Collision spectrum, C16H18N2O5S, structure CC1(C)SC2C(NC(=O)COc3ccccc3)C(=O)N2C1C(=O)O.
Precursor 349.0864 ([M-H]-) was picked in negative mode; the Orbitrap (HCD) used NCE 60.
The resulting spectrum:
41.998 64 CNO-
71.991 27 C2H2NS-
72.999 20 C2H3NS-
93.034 999
114.001 129
